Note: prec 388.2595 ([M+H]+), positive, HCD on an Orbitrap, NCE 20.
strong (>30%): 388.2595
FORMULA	C22H33N3O3
PRECURSOR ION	C22H34N3O3+
SMILES	CC1CCN(CC2CCCN(C(=O)CNC(=O)COc3ccccc3)C2)CC1
